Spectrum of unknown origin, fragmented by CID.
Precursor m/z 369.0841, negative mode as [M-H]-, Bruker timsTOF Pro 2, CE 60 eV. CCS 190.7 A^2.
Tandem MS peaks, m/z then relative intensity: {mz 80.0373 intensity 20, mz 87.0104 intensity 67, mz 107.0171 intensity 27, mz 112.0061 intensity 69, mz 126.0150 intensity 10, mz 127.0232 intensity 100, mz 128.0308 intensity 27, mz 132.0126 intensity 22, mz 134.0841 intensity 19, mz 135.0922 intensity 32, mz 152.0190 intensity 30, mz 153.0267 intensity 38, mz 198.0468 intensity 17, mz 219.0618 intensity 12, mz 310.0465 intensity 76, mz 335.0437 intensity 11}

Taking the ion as [M-H]-, the neutral mass is 369.0841 + 1.0073 = 370.0914 Da.
Of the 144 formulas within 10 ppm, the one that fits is C15H16F2N4O3S (+0.7 ppm, RDBE 9).
Taking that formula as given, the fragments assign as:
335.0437 C14H9F2N4O2S-, loss of CH6O
310.0465 C13H10F2N3O2S-, loss of C2H5NO
153.0267 C7H3F2N2-, loss of C8H12N2O3S
135.0922 C8H11N2-, loss of C7H4F2N2O3S
128.0308 C6H4F2N-, loss of C9H11N3O3S
Formula C15H16F2N4O3S - structure S(=O)(=O)(Nc1cc(F)c(F)cc1C(N)=O)c1cn2c(n1)CCCC2C.
